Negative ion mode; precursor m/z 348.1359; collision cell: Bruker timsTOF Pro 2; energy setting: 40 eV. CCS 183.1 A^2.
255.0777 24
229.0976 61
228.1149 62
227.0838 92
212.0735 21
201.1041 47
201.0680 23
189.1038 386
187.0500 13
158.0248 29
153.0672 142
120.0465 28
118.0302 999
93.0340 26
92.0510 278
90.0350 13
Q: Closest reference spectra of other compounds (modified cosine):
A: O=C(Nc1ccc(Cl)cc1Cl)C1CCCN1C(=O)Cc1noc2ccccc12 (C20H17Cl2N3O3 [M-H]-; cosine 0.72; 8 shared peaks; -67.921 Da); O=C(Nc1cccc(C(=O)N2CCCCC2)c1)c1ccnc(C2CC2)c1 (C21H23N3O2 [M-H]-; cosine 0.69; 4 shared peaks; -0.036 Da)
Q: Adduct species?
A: [M-H]-
Q: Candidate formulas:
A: C20H19N3O3 (+1.5 ppm), C10H20ClF4N7 (+7.7 ppm), C17H23N3O3S (-8.1 ppm), C16H15N9O (+9.2 ppm); 65 CHNOPSFCl formulas within 10 ppm
Q: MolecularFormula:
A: C20H19N3O3
Q: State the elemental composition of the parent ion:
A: C20H18N3O3-
Q: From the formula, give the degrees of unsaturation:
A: 13
Q: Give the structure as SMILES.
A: O=C(Nc1ccccc1)C1CCCN1C(=O)Cc1noc2ccccc12
